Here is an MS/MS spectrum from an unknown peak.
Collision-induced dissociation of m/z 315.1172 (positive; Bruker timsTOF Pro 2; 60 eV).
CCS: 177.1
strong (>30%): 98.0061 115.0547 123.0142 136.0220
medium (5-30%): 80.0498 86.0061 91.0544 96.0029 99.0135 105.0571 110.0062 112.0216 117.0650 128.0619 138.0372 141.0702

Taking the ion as [M+H]+, the neutral mass is 315.1172 - 1.0073 = 314.1099 Da.
Mass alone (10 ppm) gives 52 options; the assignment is C17H18N2O2S, error +3.3 ppm, RDBE 10.
Going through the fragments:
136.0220 C7H6NS+, loss of C10H13NO2
123.0142 C6H5NS+, loss of C11H14NO2
115.0547 C9H7+, loss of C8H12N2O2S
98.0061 C4H4NS+, loss of C13H15NO2
91.0544 C7H7+, loss of C10H12N2O2S; benzyl/tropylium
Structure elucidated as O=C(NCC1Cc2ccccc21)c1cnc(C2CCCO2)s1; its formula is C17H18N2O2S.
Stereo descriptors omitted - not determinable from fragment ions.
